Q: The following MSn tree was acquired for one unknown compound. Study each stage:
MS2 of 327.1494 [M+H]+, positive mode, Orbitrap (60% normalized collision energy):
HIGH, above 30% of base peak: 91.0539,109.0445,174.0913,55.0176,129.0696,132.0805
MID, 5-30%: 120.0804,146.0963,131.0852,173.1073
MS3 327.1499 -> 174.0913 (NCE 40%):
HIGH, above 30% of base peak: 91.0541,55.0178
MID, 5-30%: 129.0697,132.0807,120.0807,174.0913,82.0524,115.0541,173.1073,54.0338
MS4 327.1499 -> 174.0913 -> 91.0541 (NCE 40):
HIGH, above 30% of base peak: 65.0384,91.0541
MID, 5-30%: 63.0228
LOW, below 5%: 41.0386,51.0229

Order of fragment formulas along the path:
C19H20FN2O2+ -(C8H8FNO)-> C11H12NO+ -(C4H5NO)-> C7H7+
Question: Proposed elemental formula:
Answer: C19H19FN2O2
Question: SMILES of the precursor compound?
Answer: O=C(Cc1cccc(F)c1)NC1CCC(=O)NC1c1ccccc1
